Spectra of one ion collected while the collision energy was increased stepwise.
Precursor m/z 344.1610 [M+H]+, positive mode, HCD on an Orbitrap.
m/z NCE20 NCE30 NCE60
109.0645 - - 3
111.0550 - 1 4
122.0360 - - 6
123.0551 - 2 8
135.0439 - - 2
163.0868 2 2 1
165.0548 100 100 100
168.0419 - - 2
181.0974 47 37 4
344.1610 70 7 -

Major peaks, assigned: 165.0548 C9H9O3+. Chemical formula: C18H21N3O4. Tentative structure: COc1ccc(C(=O)N2CC(Cn3nc(C)ccc3=O)C2)c(OC)c1.
